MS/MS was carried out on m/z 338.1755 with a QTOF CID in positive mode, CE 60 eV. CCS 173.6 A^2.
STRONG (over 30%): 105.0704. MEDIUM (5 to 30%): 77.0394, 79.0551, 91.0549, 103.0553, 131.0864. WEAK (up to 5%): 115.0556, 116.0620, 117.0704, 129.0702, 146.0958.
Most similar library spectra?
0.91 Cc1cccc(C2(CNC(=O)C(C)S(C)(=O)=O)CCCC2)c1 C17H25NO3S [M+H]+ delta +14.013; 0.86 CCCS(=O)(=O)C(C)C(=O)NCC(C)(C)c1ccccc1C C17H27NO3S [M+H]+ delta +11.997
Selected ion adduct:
[M+H]+
Monoisotopic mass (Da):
337.1678
Assigned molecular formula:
C21H23NO3
Write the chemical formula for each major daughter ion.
131.0864 C10H11+; 129.0702 C10H9+; 116.0620 C9H8+; 105.0704 C8H9+; 103.0553 C8H7+; 91.0549 C7H7+; 79.0551 C6H7+; 77.0394 C6H5+
Any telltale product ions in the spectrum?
91.0549 = benzyl/tropylium; 77.0394 = phenyl
What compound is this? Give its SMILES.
CC(CC(=O)N1CCCc2ccccc2C1)(C(=O)O)c1ccccc1
